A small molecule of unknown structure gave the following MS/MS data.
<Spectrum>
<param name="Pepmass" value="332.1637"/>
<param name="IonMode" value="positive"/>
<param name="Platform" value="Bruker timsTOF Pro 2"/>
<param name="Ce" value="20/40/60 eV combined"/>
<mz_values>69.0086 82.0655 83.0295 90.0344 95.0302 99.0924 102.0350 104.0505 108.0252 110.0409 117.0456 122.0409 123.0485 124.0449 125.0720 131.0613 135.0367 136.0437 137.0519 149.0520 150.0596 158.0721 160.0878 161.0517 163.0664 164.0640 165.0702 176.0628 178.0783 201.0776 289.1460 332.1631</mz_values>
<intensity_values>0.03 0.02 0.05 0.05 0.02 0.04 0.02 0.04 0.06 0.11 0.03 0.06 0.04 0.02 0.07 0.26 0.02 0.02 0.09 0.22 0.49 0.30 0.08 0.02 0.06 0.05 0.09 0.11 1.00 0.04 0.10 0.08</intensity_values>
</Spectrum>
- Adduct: [M+H]+
- exact_mass_neutral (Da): 331.1557
- Elemental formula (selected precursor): C15H19FN7O+
- Fragment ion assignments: 178.0783 C9H9FN3+, 176.0628 C9H7FN3+, 110.0409 C6H5FN+
- Which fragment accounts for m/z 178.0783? C9H9FN3+
- Neutral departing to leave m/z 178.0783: C6H10N4O
- Candidate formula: C15H18FN7O
- Rings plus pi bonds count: 10
- Annotated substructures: aniline nitrogen, benzene ring, aryl fluoride
- Top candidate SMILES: Cc1nnnn1-c1cc(NCc2nc(CC(C)C)no2)ccc1F
